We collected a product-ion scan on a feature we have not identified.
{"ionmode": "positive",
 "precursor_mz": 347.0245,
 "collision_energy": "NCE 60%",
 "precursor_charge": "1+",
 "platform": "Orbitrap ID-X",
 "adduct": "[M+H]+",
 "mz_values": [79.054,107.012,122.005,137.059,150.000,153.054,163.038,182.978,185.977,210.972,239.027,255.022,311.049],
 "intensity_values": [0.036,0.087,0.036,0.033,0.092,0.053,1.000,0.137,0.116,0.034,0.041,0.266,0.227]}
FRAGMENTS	311.049 C16H11N2O3S+, 255.022 C13H7N2O2S+, 182.978 C7H4ClN2S+, 163.038 C9H7O3+, 107.012 C6H3O2+
NEUTRAL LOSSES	ClH (hydrogen chloride) to 311.049
FORMULA	C16H11ClN2O3S
SMILES	C1COc2cc(C(=O)Nc3ccc(Cl)c4ncsc34)ccc2O1
